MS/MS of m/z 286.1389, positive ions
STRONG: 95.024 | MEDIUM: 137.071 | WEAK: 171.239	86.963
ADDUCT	[M+Na]+
FORMULA	C11H17N7O
SMILES	CC(C)n1ccc(C(=O)NC(C)(C)c2nnn[nH]2)n1
INSTRUMENT	Bruker timsTOF Pro 2
COLLISION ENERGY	60 eV
CCS	175.1
